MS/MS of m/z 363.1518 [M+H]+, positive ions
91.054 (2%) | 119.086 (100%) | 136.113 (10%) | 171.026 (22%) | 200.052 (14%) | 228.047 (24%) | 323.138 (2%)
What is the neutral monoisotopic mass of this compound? 362.1442. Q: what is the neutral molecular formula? C19H20F2N2O3. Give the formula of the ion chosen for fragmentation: C19H21F2N2O3+. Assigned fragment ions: 228.047 C10H8F2NO3+, 171.026 C8H5F2O2+, 119.086 C9H11+. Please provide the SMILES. CCc1ccc(CNC(=O)CNC(=O)c2ccccc2OC(F)F)cc1. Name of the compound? 2-{[2-(difluoromethoxy)phenyl]formamido}-N-[(4-ethylphenyl)methyl]acetamide. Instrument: Bruker timsTOF Pro 2. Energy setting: 20 eV. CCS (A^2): 190.6.
